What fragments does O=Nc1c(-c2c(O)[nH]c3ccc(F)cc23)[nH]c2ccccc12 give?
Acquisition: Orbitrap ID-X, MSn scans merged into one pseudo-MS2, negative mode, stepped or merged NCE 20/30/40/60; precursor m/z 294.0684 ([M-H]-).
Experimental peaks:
41.9983 57
235.0671 94 C15H8FN2-
263.0617 33 C16H8FN2O-
264.0694 999 C16H9FN2O-
294.0673 133 C16H9FN3O2-
